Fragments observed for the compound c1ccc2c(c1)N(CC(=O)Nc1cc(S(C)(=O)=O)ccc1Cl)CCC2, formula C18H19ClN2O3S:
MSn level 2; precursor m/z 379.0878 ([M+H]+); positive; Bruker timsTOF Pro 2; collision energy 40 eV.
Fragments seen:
(118.0653, 66) = C8H8N+
(130.0653, 26) = C9H8N+
(131.0733, 59) = C9H9N+
(133.0891, 48) = C9H11N+
(146.0969, 1000) = C10H12N+
